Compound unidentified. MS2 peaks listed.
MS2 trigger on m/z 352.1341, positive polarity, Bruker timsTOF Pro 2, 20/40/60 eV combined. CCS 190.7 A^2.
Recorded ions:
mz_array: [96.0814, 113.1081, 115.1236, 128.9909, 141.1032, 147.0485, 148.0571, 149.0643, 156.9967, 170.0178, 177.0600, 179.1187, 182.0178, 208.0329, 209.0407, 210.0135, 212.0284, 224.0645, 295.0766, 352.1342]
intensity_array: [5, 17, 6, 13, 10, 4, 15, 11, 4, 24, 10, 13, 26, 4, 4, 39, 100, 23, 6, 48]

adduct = [M+H]+
fragments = 141.1032 C7H13N2O+, 128.9909 C6H3ClF+, 113.1081 C6H13N2+
formula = C16H19ClFN5O
rdbe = 9
smiles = c1(-n2nnc(C(=O)N3CC(C)NC(C)C3)c2C)ccc(F)c(Cl)c1
